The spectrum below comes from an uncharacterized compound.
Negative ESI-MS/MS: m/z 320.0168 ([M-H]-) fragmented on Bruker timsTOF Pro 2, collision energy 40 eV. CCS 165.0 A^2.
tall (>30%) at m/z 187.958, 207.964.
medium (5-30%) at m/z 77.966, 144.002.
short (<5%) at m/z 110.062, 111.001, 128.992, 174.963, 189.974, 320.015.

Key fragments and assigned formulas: 207.964 C6H4ClFNO2S-, 187.958 C6H3ClNO2S-, 128.992 C6H3ClF-, 77.966 NO2S-. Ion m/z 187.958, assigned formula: C6H3ClNO2S-. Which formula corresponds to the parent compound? C12H13ClFNO4S. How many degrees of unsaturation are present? 6. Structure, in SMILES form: O=C(O)C1CCC(NS(=O)(=O)c2cccc(Cl)c2F)C1.
